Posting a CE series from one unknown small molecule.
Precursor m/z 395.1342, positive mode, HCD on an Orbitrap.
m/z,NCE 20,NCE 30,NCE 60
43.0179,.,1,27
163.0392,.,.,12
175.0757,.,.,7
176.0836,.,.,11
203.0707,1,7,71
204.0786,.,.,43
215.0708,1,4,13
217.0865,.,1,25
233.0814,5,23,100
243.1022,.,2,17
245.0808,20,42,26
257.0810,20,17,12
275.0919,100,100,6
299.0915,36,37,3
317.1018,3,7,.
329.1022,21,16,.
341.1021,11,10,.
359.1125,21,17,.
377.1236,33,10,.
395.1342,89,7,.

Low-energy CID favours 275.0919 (C15H15O5+), whereas high-energy CID favours 233.0814 (C13H13O4+).
ADDUCT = [M+H]+
FORMULA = C19H22O9
SMILES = CC(=O)Cc1cc(=O)c2c(C)cc(O)c(C3OC(CO)C(O)C(O)C3O)c2o1
NAME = Aloeresin B
